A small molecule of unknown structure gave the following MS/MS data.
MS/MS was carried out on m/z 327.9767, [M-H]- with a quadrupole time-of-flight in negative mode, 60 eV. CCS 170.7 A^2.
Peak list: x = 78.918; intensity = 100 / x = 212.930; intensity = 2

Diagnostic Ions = 78.918 = bromide
Formula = C11H12BrN3O2S
Rdbe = 7
Name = 5-bromo-N-[5-(2-methylpropyl)-1,3,4-thiadiazol-2-yl]furan-2-carboxamide
Smiles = CC(C)Cc1nnc(NC(=O)c2ccc(Br)o2)s1
